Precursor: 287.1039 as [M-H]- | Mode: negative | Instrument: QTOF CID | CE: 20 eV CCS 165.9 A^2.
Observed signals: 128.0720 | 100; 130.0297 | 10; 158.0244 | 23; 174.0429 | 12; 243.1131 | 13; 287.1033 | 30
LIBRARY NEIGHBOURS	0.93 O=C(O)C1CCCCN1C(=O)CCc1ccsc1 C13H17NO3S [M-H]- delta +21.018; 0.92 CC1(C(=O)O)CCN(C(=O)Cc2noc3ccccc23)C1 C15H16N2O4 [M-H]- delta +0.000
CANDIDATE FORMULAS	C15H16N2O4 (+0.6 ppm), C8H16N8O2S (-1.8 ppm), C13H21FN2S2 (-6.4 ppm); 38 CHNOPSFCl formulas within 10 ppm
FORMULA	C15H16N2O4
PRECURSOR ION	C15H15N2O4-
FRAGMENTS	243.1131 C14H15N2O2-, 158.0244 C9H4NO2-, 128.0720 C6H10NO2-
SMILES	O=C(O)C1CCCN(C(=O)Cc2noc3ccccc23)C1
